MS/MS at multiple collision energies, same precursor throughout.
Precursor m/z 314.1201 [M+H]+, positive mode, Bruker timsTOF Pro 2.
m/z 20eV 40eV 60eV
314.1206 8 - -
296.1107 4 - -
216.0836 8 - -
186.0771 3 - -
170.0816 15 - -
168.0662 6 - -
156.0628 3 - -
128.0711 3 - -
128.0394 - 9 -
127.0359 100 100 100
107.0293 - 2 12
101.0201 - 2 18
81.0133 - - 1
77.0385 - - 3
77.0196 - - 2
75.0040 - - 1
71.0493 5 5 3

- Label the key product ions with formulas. 170.0816 C8H12NO3+; 127.0359 C7H5F2+; 107.0293 C7H4F+
- Which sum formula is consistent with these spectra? C15H17F2NO4
- Can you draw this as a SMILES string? O=C(O)CCN(Cc1ccc(F)c(F)c1)C(=O)C1CCCO1
